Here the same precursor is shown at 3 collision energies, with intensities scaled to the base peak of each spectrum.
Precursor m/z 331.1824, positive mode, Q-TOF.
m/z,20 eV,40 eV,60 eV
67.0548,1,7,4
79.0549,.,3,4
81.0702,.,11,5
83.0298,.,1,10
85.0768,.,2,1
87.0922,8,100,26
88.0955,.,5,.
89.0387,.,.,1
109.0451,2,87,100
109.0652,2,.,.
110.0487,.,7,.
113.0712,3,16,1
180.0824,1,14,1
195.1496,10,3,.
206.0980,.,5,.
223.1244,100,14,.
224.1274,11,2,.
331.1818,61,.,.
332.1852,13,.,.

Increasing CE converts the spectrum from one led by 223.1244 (C12H16FN2O+) to one led by 109.0451 (C7H6F+).
1. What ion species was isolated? [M+H]+
2. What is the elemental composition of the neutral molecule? C19H23FN2O2
3. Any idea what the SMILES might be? O=C(Cc1ccccc1F)N1CCN(C(=O)CC2C=CCC2)CC1
4. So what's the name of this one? 2-(cyclopent-2-en-1-yl)-1-{4-[2-(2-fluorophenyl)acetyl]piperazin-1-yl}ethan-1-one
